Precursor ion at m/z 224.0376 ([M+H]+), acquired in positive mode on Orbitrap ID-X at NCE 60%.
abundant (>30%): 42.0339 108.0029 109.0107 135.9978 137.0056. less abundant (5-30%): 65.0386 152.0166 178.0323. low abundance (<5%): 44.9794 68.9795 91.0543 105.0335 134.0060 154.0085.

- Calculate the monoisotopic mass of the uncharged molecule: 223.0303
- Give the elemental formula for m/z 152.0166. C7H6NOS+
- Empirical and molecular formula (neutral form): C10H9NO3S
- RDBE: 7
- Annotation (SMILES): c12ccccc1c(=O)n(C(C)C(=O)O)s2
